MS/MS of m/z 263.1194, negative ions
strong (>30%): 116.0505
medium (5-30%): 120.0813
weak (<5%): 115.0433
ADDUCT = [M-H]-
NEUTRAL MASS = 264.1263
CANDIDATE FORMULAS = C17H16N2O (+1.6 ppm), C15H21O2P (-4.7 ppm), C16H21ClO (-5.4 ppm), C11H21ClN2O3 (+9.9 ppm); 15 CHNOPSFCl formulas within 10 ppm
FORMULA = C17H16N2O
PRECURSOR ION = C17H15N2O-
SMILES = C(=O)(Nc1ccc(C)cc1C)c1c[nH]c2ccccc12
NAME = N-(2,4-dimethylphenyl)-1H-indole-3-carboxamide
INSTRUMENT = Bruker timsTOF Pro 2
COLLISION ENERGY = 60 eV
CCS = 166.3
